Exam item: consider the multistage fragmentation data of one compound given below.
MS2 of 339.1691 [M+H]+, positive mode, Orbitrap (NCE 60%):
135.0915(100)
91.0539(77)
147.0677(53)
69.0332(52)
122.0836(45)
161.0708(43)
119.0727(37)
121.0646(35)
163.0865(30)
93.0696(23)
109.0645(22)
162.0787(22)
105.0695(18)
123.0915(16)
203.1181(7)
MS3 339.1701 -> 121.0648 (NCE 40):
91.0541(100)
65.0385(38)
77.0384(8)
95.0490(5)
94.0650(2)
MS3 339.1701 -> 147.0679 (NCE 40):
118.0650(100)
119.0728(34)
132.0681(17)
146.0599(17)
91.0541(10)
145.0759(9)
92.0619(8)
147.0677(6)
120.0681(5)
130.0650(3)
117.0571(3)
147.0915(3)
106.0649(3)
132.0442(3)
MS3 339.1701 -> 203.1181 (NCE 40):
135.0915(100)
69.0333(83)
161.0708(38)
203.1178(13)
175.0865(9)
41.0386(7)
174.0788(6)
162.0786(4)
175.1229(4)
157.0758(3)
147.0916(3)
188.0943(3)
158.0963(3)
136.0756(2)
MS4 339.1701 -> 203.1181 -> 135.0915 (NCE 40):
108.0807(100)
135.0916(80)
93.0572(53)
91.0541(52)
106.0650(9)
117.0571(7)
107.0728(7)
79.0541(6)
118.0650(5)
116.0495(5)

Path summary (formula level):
C20H23N2O3+ -(C12H14N2O2)-> C8H9O+
C20H23N2O3+ -(C11H14NO2)-> C9H9NO+
C20H23N2O3+ -(C8H8O2)-> C12H15N2O+ -(C4H4O)-> C8H11N2+
{"formula": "C20H22N2O3", "name": "N-(2-methyl-5-{[(2-methylphenoxy)acetyl]amino}phenyl)cyclopropanecarboxamide", "smiles": "Cc1ccc(NC(=O)COc2ccccc2C)cc1NC(=O)C1CC1"}
